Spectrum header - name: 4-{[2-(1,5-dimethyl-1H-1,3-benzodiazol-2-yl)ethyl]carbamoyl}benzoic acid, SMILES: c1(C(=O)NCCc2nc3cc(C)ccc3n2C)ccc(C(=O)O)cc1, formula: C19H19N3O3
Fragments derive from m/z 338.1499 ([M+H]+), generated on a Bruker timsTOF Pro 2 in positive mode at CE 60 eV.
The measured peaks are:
77.039   4 C6H5+
79.054   4 C6H7+
91.054   4 C7H7+
106.066   13 C7H8N+
117.058   8 C8H7N+
120.081   5 C8H10N+
121.029   4 C7H5O2+
131.061   8 C8H7N2+
132.070   14 C8H8N2+
133.076   9 C8H9N2+
145.077   21 C9H9N2+
146.085   7 C9H10N2+
147.092   5 C9H11N2+
149.026   6 C8H5O3+
157.077   21 C10H9N2+
158.084   24 C10H10N2+
171.092   2 C11H11N2+
172.100   3 C11H12N2+
173.108   100 C11H13N2+
Ion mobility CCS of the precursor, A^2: 187.5
